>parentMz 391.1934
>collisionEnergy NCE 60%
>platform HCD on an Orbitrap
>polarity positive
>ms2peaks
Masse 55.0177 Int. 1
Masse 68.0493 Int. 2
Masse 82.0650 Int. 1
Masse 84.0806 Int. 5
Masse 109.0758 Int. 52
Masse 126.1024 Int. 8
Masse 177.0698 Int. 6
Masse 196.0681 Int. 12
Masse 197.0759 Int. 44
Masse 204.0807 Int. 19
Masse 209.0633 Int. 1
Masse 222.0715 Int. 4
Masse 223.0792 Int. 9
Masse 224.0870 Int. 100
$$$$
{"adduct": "[M+H]+", "formula": "C23H23FN4O", "groups": "amide, benzene ring, indole, pyrazole, aryl fluoride", "smiles": "Cn1cc(CCNC(=O)CCc2c(-c3ccccc3)[nH]c3ccc(F)cc23)cn1"}
